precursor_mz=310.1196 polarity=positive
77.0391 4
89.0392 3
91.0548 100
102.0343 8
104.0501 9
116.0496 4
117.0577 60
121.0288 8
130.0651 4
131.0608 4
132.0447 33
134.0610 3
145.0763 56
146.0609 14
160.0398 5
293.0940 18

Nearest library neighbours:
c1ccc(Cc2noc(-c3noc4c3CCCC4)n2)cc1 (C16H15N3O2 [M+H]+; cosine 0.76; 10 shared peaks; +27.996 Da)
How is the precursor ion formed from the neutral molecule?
[M+H]+
Formula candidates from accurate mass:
C17H15N3O3 (+3.2 ppm), C17H18ClF2N (+8.9 ppm), C22H15NO (-9.8 ppm); 39 CHNOPSFCl formulas within 10 ppm
Provide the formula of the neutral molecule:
C17H15N3O3
Molecular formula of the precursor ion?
C17H16N3O3+
Give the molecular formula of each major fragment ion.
145.0763 C9H9N2+, 132.0447 C8H6NO+, 91.0548 C7H7+
Loss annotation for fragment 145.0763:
C8H7NO3
What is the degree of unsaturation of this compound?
12
Inferred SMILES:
NC(=O)c1ccccc1OCc1nc(Cc2ccccc2)no1
Common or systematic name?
2-[(3-benzyl-1,2,4-oxadiazol-5-yl)methoxy]benzamide
Instrument:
Bruker timsTOF Pro 2
Which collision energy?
stepped 20/40/60 eV
